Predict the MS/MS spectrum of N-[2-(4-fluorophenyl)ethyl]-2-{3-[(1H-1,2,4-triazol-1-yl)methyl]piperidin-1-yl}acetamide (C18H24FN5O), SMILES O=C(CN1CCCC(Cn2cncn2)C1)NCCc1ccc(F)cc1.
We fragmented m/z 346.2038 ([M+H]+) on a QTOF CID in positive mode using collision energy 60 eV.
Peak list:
mz,intensity,formula
67.0540,178,C5H7+
70.0402,61,C2H4N3+
77.0380,91,C6H5+
79.0539,148,C6H7+
80.0492,50,C5H6N+
81.0693,136,C6H9+
82.0646,110,C5H8N+
94.0644,126,C6H8N+
95.0722,106,
103.0545,245,C8H7+
108.0550,86,C5H6N3+
108.0805,66,C7H10N+
110.0968,831,C7H12N+
123.0607,999,C8H8F+
136.0870,566,C7H10N3+
152.0867,189,C9H11FN+
179.1296,356,C9H15N4+
